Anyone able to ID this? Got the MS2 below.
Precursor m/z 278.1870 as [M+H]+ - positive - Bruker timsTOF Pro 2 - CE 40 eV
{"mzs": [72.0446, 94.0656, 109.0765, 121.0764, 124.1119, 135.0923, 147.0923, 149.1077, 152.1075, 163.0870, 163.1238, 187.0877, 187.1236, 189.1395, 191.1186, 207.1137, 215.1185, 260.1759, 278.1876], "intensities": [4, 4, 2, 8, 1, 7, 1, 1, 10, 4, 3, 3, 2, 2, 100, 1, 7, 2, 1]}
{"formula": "C15H23N3O2", "smiles": "C1CCN(c2ccncc2C)CC1(O)CC(=O)N(C)C"}
